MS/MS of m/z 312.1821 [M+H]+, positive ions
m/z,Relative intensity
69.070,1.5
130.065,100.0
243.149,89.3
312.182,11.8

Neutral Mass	311.1746
Candidate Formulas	C17H21N5O (+0.7 ppm), C14H22FN5O2 (-3.0 ppm), C16H25NO5 (+5.0 ppm); 10 CHNOPSFCl formulas within 5 ppm
Formula	C17H21N5O
Precursor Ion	C17H22N5O+
Smiles	c1cccc2ccn(CC(=O)NC(Cn3ccnn3)C(C)C)c12
Instrument	Orbitrap ID-X
Collision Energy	stepped or merged NCE 15/20/30/60
